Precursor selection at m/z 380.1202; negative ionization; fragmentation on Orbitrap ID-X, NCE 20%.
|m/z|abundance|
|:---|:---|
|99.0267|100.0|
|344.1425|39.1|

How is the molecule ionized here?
[M+Cl]-
What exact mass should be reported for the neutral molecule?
345.1511
Possible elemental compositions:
C18H23N3O2S (-0.9 ppm), C16H17F2N7 (-1.6 ppm), C13H24ClN7S (+1.6 ppm), C13H23F4N3OS (+2.9 ppm); 28 CHNOPSFCl formulas within 5 ppm
Best-fit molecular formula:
C18H23N3O2S
What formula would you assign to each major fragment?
344.1425 C18H22N3O2S-
What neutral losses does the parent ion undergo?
ClH (hydrogen chloride) to 344.1425
Candidate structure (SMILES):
CCCc1nnsc1C(=O)NCC1(c2ccccc2)CCOCC1
